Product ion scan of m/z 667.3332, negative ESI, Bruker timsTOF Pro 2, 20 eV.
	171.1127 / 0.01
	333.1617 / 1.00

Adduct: [2M-H]-. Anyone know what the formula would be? C18H23FN2O3. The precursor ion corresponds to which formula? C36H45F2N4O6-. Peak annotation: 333.1617 C18H22FN2O3-. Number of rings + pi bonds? 8. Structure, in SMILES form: CC(CC(=O)O)N1CCN(C(=O)C2CCc3cc(F)ccc32)CC1. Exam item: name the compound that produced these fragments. 3-[4-(5-fluoro-2,3-dihydro-1H-indene-1-carbonyl)piperazin-1-yl]butanoic acid.
